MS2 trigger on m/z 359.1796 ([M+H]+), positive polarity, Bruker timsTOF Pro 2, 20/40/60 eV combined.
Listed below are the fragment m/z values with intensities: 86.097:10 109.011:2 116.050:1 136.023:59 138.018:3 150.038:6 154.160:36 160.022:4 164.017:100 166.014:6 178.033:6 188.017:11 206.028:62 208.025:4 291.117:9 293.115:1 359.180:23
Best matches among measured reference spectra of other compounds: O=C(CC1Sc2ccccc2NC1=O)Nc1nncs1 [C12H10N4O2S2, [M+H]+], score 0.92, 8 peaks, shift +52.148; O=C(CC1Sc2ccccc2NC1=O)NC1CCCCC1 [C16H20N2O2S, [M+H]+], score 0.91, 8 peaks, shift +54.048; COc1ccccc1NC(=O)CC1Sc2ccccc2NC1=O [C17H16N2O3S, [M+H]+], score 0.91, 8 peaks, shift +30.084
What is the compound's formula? C20H26N2O2S
Propose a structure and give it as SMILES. O=C1Nc2ccccc2SC1CC(=O)N(C1CCCC1)C1CCCC1
